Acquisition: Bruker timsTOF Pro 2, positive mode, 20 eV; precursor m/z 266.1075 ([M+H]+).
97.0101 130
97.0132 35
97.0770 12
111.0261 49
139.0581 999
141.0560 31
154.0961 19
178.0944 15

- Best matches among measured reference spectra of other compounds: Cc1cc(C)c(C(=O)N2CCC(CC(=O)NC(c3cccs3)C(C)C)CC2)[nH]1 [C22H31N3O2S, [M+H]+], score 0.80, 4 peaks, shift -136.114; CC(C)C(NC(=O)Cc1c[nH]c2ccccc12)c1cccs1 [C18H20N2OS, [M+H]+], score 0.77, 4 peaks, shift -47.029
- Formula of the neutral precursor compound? C11H15N5OS
- Molecular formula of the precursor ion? C11H16N5OS+
- What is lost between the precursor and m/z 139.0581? C3H5N5O
- Calc. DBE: 7
- Propose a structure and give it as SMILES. CC(C)C(NC(=O)Cn1cnnn1)c1cccs1
